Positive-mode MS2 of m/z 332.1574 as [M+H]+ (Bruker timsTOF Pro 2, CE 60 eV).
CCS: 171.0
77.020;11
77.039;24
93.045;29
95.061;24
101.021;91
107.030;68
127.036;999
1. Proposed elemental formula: C18H19F2N3O
2. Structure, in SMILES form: Cc1cnc(C(=O)N(Cc2c(F)cccc2F)C2CCCC2)cn1
